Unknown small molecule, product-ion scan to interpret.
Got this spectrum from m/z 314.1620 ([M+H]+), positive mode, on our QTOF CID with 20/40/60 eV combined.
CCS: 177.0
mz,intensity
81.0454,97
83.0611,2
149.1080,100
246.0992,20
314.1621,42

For [M+H]+ the neutral molecule weighs 314.1620 - 1.0073 = 313.1547.
Elemental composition C16H19N5O2 (+2.7 ppm, RDBE 10), picked from 27 formulas within 10 ppm.
Peak-by-peak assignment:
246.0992 C11H12N5O2+, loss of C5H8
149.1080 C9H13N2+, loss of C7H7N3O2
81.0454 C4H5N2+, loss of C12H15N3O2
Annotation: CCn1cc(C#N)c(=O)n(Cc2ccn(C3CCCC3)n2)c1=O, C16H19N5O2
